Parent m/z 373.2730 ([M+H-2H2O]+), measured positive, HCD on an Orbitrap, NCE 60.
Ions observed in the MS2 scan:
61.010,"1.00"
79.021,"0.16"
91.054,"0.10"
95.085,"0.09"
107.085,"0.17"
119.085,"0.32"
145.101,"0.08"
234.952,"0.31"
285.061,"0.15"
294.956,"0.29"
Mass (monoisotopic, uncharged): 408.2876. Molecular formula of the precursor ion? C24H37O3+. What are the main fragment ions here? 145.101 C11H13+, 119.085 C9H11+, 107.085 C8H11+, 95.085 C7H11+, 91.054 C7H7+. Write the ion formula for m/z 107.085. C8H11+. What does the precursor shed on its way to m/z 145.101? C13H24O3. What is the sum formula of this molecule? C24H40O5. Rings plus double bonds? 5. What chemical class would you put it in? Bile acids, alcohols and derivatives. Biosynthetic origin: Terpenoids; Steroids. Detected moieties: carboxylic acid; alcohol; steroid-type tetracycle. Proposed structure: CC(CCC(=O)O)C1CCC2C3C(O)CC4CC(O)CCC4(C)C3CC(O)C12C.
